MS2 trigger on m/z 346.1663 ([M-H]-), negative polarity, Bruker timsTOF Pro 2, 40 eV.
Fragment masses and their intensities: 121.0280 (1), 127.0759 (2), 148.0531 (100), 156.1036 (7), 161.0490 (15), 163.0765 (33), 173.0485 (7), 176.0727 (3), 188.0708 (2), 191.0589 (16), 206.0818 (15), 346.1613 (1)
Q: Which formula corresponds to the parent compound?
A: C19H25NO5
Q: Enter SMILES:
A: COc1ccc2c(c1)CC(C(=O)NCC1(C(=O)O)CCCCC1)CO2
